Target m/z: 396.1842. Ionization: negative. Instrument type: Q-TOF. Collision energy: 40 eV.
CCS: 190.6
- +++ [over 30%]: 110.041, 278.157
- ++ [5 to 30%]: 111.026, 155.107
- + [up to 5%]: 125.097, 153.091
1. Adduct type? [M+HCOO]-
2. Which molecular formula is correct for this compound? C19H26FNO4
3. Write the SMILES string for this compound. CC(Oc1cccc(F)c1)C(=O)NCC1CCC2(CCOCC2)C1O
